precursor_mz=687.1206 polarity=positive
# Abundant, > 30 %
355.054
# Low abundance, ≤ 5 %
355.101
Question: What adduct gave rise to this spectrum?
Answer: [2M+Na]+
Question: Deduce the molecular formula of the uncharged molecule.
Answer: C13H12ClF3N4O
Question: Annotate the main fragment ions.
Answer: 355.054 C13H12ClF3N4NaO+
Question: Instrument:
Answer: Bruker timsTOF Pro 2
Question: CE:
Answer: 40 eV
Question: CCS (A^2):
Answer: 233.1
